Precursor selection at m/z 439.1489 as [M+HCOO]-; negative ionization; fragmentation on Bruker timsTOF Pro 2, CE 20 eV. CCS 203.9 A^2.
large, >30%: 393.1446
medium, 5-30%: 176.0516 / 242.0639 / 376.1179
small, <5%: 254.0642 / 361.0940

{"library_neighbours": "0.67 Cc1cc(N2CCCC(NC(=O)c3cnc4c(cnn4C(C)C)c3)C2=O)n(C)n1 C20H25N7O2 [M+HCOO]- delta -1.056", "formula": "C20H21F3N2O3", "neutral_losses": "CH2O2 (formic acid from the adduct) to 393.1446", "rdbe": "10", "smiles": "COc1cc(CN(C)C(=O)NC2CC2c2ccc(F)cc2)ccc1OC(F)F"}
